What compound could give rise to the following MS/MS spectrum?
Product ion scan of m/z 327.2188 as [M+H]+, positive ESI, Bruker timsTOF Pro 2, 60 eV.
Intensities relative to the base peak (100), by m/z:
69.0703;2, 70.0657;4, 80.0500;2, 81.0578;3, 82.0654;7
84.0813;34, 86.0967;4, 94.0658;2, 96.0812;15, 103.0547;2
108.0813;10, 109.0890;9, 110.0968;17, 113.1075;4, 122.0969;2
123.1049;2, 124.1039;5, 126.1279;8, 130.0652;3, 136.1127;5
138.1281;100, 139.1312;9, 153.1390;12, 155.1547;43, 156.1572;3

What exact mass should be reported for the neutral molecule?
326.2107
Precursor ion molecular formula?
C19H27N4O+
Write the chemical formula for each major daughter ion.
155.1547 C9H19N2+, 138.1281 C9H16N+, 84.0813 C5H10N+
Give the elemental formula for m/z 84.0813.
C5H10N+
Loss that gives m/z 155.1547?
C10H8N2O
What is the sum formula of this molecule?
C19H26N4O
Unsaturation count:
9
What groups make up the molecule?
tertiary amine; nitrile; urea; benzene ring; piperazine; pyrrolidine
Which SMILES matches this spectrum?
CCC1CN2CCCC2CN1C(=O)NCCc1cccc(C#N)c1
